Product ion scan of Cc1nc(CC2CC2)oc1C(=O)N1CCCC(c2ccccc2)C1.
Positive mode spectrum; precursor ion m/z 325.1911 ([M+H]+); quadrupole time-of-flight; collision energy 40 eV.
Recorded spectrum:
84.0447 20
91.0548 76
96.0449 26
108.0816 54
117.0707 40
136.0766 100
145.1016 23
160.1128 79
164.0715 58
172.1134 22
188.1079 25
325.1924 82
